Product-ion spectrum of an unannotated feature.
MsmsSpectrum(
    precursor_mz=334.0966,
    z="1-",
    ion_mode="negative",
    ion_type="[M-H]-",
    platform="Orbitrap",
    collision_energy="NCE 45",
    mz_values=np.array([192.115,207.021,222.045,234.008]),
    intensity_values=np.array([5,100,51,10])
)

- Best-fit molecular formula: C16H18ClN3O3
- Tentative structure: n1[nH]c(-c2cc(Cl)ccc2OC)cc1NC(=O)CC1CCOC1
